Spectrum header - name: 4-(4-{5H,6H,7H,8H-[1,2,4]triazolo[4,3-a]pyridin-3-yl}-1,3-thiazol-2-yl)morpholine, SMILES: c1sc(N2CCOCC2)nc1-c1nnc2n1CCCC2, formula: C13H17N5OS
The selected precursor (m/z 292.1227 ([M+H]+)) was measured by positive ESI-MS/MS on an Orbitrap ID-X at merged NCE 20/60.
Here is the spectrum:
{"mz_values": [86.0058,130.0320,152.0275,156.0224,178.0433,180.0590,196.0538,207.0574,222.0696,251.0834,292.1229],
 "intensity_values": [2,2,3,2,2,9,6,2,4,7,100]}
